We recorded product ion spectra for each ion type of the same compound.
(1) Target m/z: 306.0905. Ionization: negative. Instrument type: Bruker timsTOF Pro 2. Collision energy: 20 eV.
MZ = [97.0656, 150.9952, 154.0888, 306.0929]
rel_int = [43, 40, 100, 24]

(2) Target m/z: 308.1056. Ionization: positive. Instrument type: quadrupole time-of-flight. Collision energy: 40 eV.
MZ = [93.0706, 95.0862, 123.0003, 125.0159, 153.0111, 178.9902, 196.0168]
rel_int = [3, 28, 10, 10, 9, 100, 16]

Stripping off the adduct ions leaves 307.0978 from 306.0905 as [M-H]-; 307.0983 from 308.1056 as [M+H]+.
Question: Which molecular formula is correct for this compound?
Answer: C16H18ClNO3
Question: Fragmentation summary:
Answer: from the [M-H]- precursor, 154.0888 C8H12NO2-, 150.9952 C8H4ClO-, 97.0656 C6H9O-
Question: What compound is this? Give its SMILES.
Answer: c1c(Cl)ccc2oc(C(=O)NCC3(CO)CCCC3)cc12
